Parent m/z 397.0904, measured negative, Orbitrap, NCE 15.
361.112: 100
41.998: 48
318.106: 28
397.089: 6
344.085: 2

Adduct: [M+Cl]-
Formula: C17H19FN4O2S
Fragments: 41.998 CNO-
Class: Thiophene carboxylic acids and derivatives
Smiles: NC(=O)Nc1cc(-c2cccc(F)c2)sc1C(=O)NC1CCCNC1
